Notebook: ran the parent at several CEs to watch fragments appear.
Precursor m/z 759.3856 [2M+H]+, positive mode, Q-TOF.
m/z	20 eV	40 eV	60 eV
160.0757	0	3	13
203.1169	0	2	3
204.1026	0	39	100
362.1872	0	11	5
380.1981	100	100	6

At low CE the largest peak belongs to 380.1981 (C22H26N3O3+); by high CE, 204.1026 (C12H14NO2+) is largest.
Fragments	380.1981 C22H26N3O3+; 362.1872 C22H24N3O2+; 204.1026 C12H14NO2+; 160.0757 C10H10NO+
Formula	C22H25N3O3
Smiles	CCN(CC)C(=O)c1ccc(C(=O)NC2CCN(c3ccccc3)C2=O)cc1
